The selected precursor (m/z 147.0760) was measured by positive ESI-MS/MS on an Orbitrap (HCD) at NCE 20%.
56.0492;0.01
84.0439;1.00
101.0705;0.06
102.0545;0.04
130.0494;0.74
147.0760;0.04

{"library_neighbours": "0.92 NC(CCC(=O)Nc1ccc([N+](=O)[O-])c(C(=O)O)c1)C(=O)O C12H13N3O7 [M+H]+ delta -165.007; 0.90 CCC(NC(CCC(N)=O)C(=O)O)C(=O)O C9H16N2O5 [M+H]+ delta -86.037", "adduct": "[M+H]+", "candidate_formulas": "C5H10N2O3 (-2.9 ppm)", "formula": "C5H10N2O3", "fragments": "130.0494 C5H8NO3+; 102.0545 C4H8NO2+; 101.0705 C4H9N2O+; 84.0439 C4H6NO+", "rdbe": "2", "name": "glutamine", "smiles": "NC(=O)CCC(N)C(=O)O"}
